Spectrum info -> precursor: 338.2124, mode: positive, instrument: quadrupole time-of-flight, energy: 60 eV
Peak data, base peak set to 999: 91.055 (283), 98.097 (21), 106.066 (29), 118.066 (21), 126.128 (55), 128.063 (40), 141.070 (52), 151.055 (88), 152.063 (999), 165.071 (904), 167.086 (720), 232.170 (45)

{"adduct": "[M+H]+", "formula": "C22H27NO2", "smiles": "CCCC1(CO)CCN(C(=O)C(c2ccccc2)c2ccccc2)C1"}
